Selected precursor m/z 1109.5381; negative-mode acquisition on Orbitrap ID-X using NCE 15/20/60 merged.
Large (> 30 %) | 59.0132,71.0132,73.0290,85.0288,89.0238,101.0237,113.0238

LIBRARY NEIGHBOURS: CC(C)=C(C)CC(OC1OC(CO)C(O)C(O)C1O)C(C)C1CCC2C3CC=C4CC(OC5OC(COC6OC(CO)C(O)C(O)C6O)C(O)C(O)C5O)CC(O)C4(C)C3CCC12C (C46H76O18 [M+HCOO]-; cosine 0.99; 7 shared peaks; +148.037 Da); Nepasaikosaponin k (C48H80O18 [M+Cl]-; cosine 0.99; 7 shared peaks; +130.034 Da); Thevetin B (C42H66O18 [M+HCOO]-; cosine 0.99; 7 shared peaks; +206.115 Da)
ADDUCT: [M+HCOO]-
FORMULA: C51H84O23
FRAGMENTS: 113.0238 C5H5O3-, 101.0237 C4H5O3-, 89.0238 C3H5O3-, 73.0290 C3H5O2-, 71.0132 C3H3O2-, 59.0132 C2H3O2-
CLASS: Lipids and lipid-like molecules / Steroids and steroid derivatives
NAME: Protogracillin
SMILES: CC(CCC1(O)OC2CC3C4CC=C5CC(OC6OC(CO)C(O)C(OC7OC(CO)C(O)C(O)C7O)C6OC6OC(C)C(O)C(O)C6O)CCC5(C)C4CCC3(C)C2C1C)COC1OC(CO)C(O)C(O)C1O
MAIN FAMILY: Dioscoreaceae
